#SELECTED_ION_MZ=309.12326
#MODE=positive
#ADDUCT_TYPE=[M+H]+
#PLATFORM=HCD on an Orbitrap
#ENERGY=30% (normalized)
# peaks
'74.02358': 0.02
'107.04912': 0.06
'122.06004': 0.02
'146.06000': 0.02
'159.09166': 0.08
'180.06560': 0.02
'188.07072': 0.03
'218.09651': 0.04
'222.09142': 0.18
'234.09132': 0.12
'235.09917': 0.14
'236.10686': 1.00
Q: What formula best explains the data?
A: C18H16N2O3
Q: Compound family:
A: Alkaloids and derivatives > Harmala alkaloids
Q: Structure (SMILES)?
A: O=C(O)C1Cc2c([nH]c3ccccc23)C(c2ccc(O)cc2)N1
